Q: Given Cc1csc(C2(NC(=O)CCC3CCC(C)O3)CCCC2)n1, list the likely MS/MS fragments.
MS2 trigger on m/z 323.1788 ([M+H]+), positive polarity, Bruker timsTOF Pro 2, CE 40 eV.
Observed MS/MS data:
strong (>30%): 166.0692 [C9H12NS+]
medium (5-30%): 100.0220 [C4H6NS+] 81.0703 [C6H9+] 95.0859 [C7H11+] 123.0810 [C8H11O+] 168.0659
weak (<5%): 138.0377 [C7H8NS+] 112.0221 [C5H6NS+] 164.0530 [C9H10NS+] 141.0912 [C8H13O2+]
Collision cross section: 174.1
